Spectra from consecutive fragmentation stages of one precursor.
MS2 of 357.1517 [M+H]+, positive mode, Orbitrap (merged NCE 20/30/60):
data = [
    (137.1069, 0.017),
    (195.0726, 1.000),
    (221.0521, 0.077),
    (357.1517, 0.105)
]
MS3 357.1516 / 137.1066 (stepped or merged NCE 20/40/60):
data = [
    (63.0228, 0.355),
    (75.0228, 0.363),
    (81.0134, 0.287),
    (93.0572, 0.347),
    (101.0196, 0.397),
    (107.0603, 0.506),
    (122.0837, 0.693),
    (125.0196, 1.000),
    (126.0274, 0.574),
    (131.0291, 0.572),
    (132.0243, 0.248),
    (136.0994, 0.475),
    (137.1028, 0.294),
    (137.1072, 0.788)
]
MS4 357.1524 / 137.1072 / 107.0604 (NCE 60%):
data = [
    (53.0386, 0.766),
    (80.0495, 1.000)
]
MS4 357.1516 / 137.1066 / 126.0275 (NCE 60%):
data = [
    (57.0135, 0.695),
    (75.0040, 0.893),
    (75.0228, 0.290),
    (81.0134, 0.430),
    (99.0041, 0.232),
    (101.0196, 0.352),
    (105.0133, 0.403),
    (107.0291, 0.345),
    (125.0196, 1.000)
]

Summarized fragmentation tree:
C19H19F2N4O+, minus C11H6F2N2O gives C8H13N2+, minus C2H6 gives C6H7N2+
{"formula": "C19H18F2N4O", "smiles": "Cc1cc(NC(=O)Nc2ccc(N(C)C)cc2)c2cc(F)cc(F)c2n1"}
